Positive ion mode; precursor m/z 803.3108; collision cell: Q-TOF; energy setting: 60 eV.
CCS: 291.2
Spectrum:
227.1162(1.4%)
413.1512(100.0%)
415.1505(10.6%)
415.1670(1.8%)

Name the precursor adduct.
[2M+Na]+
What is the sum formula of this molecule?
C20H26N2O4S
Functional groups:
amide, sulfonamide, benzene ring
Top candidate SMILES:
CCCN(CC(=O)Nc1ccccc1C)S(=O)(=O)c1ccc(OCC)cc1
